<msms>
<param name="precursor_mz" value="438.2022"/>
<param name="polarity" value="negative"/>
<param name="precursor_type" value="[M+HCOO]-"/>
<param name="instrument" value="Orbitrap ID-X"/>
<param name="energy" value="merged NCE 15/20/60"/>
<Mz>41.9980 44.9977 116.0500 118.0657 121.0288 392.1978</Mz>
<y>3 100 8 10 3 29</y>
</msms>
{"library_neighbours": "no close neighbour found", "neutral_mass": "393.2052", "formula": "C23H27N3O3", "fragments": "392.1978 C23H26N3O3-, 118.0657 C8H8N-, 116.0500 C8H6N-", "neutral_losses": "CH2O2 (formic acid from the adduct) to 392.1978", "groups": "amide; aniline nitrogen; benzene ring; morpholine", "smiles": "CC(C(=O)NCc1ccc(C(=O)N2CCOCC2)cc1)N1CCc2ccccc21"}
